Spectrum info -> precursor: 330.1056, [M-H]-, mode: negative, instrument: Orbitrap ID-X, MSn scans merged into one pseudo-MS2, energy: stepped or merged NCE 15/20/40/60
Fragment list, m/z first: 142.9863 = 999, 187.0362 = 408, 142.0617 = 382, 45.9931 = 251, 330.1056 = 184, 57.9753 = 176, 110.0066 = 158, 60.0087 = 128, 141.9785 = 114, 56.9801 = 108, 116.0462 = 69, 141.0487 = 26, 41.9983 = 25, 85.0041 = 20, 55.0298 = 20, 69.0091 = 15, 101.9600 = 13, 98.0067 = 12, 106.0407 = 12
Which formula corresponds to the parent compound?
C12H21N5O2S2
Degree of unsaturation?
5
What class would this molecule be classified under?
Thiazoles
Groups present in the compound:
tertiary amine; nitro; thioether; thiazole
What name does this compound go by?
Axid Ar
Connectivity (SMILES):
CNC(=C[N+](=O)[O-])NCCSCc1csc(CN(C)C)n1
